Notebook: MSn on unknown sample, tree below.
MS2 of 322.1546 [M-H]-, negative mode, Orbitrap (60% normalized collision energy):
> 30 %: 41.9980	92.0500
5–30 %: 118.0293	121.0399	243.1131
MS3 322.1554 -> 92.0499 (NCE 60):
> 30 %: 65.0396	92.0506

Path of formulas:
C19H20N3O2- -(C13H14N2O2)-> C6H6N-
Proposed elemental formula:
C19H21N3O2
Proposed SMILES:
O=C(Nc1cccc(C(=O)NC2CCCCC2)c1)c1cccnc1
